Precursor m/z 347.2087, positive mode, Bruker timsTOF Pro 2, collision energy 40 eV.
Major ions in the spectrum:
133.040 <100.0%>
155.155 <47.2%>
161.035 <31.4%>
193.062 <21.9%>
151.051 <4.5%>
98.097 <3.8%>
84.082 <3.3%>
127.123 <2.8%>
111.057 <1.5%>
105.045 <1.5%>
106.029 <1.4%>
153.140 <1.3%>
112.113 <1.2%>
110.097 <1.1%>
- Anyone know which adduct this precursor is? [M+H]+
- Neutral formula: C18H26N4O3
- SMILES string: CCN1CCC2CCC(C1)N2C(=O)Nc1cccc(CC(=O)OC)n1
